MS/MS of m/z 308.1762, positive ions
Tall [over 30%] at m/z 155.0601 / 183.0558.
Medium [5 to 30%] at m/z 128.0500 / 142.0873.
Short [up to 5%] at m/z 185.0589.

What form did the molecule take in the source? [M+H-H2O]+
MONOISOTOPIC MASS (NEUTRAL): 325.1790
Possible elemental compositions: C11H25ClFN7O (+0.5 ppm), C19H23N3O2 (+1.4 ppm), C16H24FN3O3 (-2.1 ppm), C9H21F2N9O2 (+2.6 ppm); 27 CHNOPSFCl formulas within 10 ppm
Formula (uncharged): C19H23N3O2
Exam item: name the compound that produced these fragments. 2,2,6,6-tetramethyl-4-(2-phenylpyrimidine-5-carbonyl)morpholine
Structure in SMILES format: CC1(C)CN(C(=O)c2cnc(-c3ccccc3)nc2)CC(C)(C)O1
Which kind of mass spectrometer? Bruker timsTOF Pro 2
CE: 40 eV
Collision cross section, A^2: 179.3
